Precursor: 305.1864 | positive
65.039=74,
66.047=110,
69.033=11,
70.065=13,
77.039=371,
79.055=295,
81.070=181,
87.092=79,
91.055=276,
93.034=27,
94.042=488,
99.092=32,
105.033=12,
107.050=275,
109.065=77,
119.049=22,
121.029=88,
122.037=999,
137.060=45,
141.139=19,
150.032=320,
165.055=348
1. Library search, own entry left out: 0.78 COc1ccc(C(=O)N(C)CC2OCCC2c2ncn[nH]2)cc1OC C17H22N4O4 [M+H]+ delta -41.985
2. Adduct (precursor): [M+H]+
3. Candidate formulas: C17H24N2O3 (+1.4 ppm), C12H25ClN6O (+4.2 ppm), C11H25N6O2P (+4.8 ppm), C12H24F4N2O2 (+5.7 ppm), C15H23F3N2O (+9.5 ppm); 15 CHNOPSFCl formulas within 10 ppm
4. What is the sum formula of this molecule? C17H24N2O3
5. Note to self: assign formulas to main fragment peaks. 165.055 C9H9O3+, 150.032 C8H6O3+, 122.037 C7H6O2+, 94.042 C6H6O+, 77.039 C6H5+
6. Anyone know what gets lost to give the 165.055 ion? C8H16N2
7. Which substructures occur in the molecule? amide, phenol, methoxy, tertiary amine, benzene ring, piperazine
8. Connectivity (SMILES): COc1cc(C)cc(C(=O)N2CCN(CC3CC3)CC2)c1O
9. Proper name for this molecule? 2-[4-(cyclopropylmethyl)piperazine-1-carbonyl]-6-methoxy-4-methylphenol
10. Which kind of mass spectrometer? Bruker timsTOF Pro 2
11. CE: 60 eV
12. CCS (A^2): 176.4
